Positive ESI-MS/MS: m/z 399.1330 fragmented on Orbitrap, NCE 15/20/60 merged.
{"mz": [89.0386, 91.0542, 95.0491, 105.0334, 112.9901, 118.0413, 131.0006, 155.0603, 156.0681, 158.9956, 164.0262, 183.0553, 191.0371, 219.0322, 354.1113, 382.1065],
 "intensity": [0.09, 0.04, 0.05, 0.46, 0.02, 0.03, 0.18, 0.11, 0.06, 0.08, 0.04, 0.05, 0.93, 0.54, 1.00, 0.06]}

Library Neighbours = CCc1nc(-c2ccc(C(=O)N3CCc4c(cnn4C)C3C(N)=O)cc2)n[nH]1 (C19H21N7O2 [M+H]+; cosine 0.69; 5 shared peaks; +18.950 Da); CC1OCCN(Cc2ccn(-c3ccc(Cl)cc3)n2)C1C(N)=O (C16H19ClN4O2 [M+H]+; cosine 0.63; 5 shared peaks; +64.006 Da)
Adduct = [M+H]+
Neutral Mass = 398.1258
Candidate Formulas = C19H19ClN6O2 (-0.2 ppm), C9H16F6N8O3 (+1.9 ppm), C16H25ClF6S (-3.1 ppm), C18H23ClF4O3 (-3.7 ppm); 84 CHNOPSFCl formulas within 5 ppm
Formula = C19H19ClN6O2
Smiles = Cn1ncc2c1CCN(C(=O)c1ccc(Cn3cc(Cl)cn3)cc1)C2C(N)=O
